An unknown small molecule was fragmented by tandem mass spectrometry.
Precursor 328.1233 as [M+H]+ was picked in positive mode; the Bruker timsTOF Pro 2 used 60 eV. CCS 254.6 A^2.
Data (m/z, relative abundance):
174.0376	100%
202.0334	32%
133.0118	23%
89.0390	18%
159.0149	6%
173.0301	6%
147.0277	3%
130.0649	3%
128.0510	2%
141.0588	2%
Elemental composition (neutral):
C16H17N5OS
Structure, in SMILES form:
Cc1nc(-c2ccc(C(=O)NCCCn3cncn3)cc2)cs1
